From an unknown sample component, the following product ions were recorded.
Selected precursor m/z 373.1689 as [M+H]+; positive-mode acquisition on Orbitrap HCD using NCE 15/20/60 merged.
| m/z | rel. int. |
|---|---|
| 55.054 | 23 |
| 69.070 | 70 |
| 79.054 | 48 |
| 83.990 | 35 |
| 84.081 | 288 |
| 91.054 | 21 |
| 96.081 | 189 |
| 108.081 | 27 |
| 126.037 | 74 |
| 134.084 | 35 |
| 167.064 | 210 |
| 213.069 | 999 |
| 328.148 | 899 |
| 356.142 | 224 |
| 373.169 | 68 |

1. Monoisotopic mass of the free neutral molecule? 372.1620
2. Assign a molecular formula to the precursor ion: C19H25N4O2S+
3. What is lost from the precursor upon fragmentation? H3N (ammonia) to 356.142; CH3NO (formamide (or NH3 + CO)) to 328.148
4. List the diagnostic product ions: 91.054 = benzyl/tropylium; 84.081 = tetrahydropyridinium (piperidine type)
5. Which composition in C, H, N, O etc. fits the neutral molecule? C19H24N4O2S
6. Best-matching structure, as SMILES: CC(c1ccccc1)C(NC(=O)c1csc(N2CCCCC2)n1)C(N)=O
